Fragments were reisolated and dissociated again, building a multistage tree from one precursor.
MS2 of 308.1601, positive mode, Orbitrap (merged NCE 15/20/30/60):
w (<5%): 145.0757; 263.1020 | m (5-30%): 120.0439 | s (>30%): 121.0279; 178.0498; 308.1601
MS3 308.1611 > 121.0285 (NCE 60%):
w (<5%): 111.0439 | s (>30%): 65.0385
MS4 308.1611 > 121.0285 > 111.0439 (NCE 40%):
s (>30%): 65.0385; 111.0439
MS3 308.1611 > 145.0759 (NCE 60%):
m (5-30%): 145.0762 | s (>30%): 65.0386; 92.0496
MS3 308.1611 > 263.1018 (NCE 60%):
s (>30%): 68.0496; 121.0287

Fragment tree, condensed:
C15H22N3O4+ -(C8H17N3O2)-> C7H5O2+
C15H22N3O4+ -(C2H7N)-> C13H15N2O4+
Fragmented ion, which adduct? [M+H]+
Molecular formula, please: C15H21N3O4
Structure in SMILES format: CN(C)C1CN(C(=O)c2ccc(OCC(N)=O)cc2)CC1O
